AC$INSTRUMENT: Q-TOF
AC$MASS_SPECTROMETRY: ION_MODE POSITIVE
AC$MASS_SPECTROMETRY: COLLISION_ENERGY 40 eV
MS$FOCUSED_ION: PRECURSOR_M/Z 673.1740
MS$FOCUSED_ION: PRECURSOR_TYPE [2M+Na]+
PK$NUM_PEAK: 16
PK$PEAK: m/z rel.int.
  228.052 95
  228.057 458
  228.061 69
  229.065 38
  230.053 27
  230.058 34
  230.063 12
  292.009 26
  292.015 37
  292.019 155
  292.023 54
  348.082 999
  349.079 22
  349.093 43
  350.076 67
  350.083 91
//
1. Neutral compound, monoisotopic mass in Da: 325.0919
2. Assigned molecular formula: C14H19N3O2S2
3. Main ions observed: 292.019 C10H11N3NaO2S2+; 228.057 C10H11N3NaS+
4. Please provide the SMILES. CN(Cc1nccs1)c1ccc(S(=O)(=O)C(C)(C)C)nc1
5. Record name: N-methyl-6-(2-methylpropane-2-sulfonyl)-N-[(1,3-thiazol-2-yl)methyl]pyridin-3-amine
